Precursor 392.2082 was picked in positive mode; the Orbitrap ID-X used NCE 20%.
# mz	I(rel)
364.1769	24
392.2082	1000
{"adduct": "[M+H]+", "neutral_mass": "391.2008", "candidate_formulas": "C22H25N5O2 (+0.3 ppm), C14H29N7O4S (+1.9 ppm), C18H34Cl2F3N (-2.9 ppm); 33 CHNOPSFCl formulas within 5 ppm", "formula": "C22H25N5O2", "smiles": "O=C1CN(C2CCN(c3cc(C4CCC4)ncn3)CC2)C(=O)N1c1ccccc1"}
